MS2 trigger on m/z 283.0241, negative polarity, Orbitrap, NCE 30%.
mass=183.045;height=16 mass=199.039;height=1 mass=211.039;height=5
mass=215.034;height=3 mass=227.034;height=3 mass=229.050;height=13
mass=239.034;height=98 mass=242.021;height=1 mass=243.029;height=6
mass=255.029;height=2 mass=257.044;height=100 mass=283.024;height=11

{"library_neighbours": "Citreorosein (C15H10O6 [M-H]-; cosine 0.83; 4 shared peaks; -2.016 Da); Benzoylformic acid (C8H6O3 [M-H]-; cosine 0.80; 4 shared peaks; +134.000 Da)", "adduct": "[M-H]-", "candidate_formulas": "C15H8O6 (-2.5 ppm), C9H17O4PS2 (+2.8 ppm), C6H13ClF3N2O3P (+3.3 ppm); 26 CHNOPSFCl formulas within 5 ppm", "formula": "C15H8O6", "class": "Anthracenecarboxylic acids and derivatives", "np_class": "Polyketides; Polycyclic aromatic polyketides", "smiles": "O=C(O)c1cc(O)c2c(c1)C(=O)c1cccc(O)c1C2=O", "name": "Rhein", "main_family": "Polygonaceae"}
